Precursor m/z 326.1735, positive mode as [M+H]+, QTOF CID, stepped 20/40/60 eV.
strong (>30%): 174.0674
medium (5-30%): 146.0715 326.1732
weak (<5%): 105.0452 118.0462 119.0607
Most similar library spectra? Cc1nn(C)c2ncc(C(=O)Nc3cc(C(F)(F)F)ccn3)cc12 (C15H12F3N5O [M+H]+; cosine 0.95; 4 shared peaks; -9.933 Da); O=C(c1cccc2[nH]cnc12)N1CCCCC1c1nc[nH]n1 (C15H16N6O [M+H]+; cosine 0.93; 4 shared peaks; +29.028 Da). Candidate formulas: C15H23F4NO2 (-0.8 ppm), C16H19N7O (+3.4 ppm), C15H29ClFNOS (+6.1 ppm), C15H23N3O5 (+7.5 ppm), C17H24FNO4 (-8.3 ppm); 31 CHNOPSFCl formulas within 10 ppm. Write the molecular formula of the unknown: C16H19N7O. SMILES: Cc1nn(C)c2ncc(C(=O)N3CCCCC3c3nc[nH]n3)cc12. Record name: 1-{1,3-dimethyl-1H-pyrazolo[3,4-b]pyridine-5-carbonyl}-2-(1H-1,2,4-triazol-3-yl)piperidine.
